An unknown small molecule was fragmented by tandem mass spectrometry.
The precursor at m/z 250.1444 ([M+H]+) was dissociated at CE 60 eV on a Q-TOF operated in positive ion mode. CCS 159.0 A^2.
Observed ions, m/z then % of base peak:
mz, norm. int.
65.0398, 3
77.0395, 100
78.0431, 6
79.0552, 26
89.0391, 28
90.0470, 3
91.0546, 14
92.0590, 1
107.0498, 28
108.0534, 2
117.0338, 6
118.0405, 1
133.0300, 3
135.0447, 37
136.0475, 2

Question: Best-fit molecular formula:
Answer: C14H19NO3
Question: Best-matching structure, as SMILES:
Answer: CC1CN(Cc2cccc(C(=O)O)c2)CCCO1
